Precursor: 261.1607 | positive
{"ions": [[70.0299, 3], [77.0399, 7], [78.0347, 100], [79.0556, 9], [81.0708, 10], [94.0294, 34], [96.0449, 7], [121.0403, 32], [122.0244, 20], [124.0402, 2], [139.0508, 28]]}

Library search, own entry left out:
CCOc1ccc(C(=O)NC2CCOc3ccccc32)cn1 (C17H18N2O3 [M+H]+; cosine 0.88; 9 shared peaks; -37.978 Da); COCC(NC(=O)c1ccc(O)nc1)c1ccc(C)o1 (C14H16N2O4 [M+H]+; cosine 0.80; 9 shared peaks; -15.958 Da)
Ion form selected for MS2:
[M+H]+
neutral_monoisotopic_mass:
260.1525
Which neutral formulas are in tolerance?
C14H25ClO2 (-3.4 ppm), C15H20N2O2 (+3.6 ppm), C10H21ClN6 (+6.9 ppm), C8H17FN8O (+9.6 ppm); 9 CHNOPSFCl formulas within 10 ppm
Assigned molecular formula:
C15H20N2O2
Which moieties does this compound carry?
amide, pyridine
Write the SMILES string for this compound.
c1nc(OC(C)C)ccc1C(=O)NC1CC=CCC1
MS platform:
Bruker timsTOF Pro 2
Energy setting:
60 eV
Collision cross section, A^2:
169.9
